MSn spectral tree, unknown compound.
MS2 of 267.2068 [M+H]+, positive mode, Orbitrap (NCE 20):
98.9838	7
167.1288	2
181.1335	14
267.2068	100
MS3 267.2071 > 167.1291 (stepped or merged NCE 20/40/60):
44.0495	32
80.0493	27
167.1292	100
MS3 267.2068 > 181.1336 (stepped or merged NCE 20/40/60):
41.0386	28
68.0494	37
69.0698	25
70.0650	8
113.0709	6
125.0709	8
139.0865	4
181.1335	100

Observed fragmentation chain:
C15H27N2O2+ -(C5H10O)-> C10H17N2O+
Formula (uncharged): C15H26N2O2
Molecular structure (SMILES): CC(C)C1COC(C(C)(C)C2=NC(C(C)C)CO2)=N1
